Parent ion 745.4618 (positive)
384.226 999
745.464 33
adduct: [2M+Na]+
formula: C20H31N3O3
fragments: 384.226 C20H31N3NaO3+
rdbe: 7
instrument: Bruker timsTOF Pro 2
collision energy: 20/40/60 eV combined
ccs: 277.4
